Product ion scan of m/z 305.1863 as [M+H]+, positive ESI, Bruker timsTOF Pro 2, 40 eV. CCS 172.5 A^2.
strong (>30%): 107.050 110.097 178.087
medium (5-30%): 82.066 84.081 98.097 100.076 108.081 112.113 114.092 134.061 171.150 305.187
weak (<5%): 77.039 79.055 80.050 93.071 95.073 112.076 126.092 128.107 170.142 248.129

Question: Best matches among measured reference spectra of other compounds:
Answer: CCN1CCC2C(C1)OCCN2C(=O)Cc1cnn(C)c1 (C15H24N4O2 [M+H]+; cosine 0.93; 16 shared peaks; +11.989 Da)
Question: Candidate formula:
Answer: C17H24N2O3
Question: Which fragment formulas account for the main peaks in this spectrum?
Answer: 178.087 C10H12NO2+; 171.150 C9H19N2O+; 114.092 C6H12NO+; 110.097 C7H12N+; 107.050 C7H7O+; 100.076 C5H10NO+; 98.097 C6H12N+; 82.066 C5H8N+
Question: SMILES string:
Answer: c1(O)cccc(CC(=O)N2CCOC3CCN(CC)CC32)c1
Question: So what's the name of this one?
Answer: 1-[(4aS,8aR)-6-ethyl-octahydro-2H-pyrido[4,3-b][1,4]oxazin-4-yl]-2-(3-hydroxyphenyl)ethan-1-one
